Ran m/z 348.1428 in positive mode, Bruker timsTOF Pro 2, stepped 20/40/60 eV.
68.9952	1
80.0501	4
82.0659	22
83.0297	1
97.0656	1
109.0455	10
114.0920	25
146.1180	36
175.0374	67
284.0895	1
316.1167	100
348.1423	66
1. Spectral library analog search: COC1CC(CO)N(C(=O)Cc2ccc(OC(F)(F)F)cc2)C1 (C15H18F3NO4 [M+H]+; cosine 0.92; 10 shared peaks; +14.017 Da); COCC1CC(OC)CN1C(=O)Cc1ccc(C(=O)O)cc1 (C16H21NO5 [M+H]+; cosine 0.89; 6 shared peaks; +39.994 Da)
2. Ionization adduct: [M+H]+
3. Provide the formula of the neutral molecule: C16H20F3NO4
4. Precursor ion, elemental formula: C16H21F3NO4+
5. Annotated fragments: 316.1167 C15H17F3NO3+; 175.0374 C8H6F3O+; 146.1180 C7H16NO2+; 114.0920 C6H12NO+; 82.0659 C5H8N+
6. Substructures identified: amide, methoxy, benzene ring, pyrrolidine, trifluoromethyl
7. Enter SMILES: COCC1CC(OC)CN1C(=O)Cc1ccc(OC(F)(F)F)cc1
8. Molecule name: 1-[(2S,4R)-4-methoxy-2-(methoxymethyl)pyrrolidin-1-yl]-2-[4-(trifluoromethoxy)phenyl]ethan-1-one
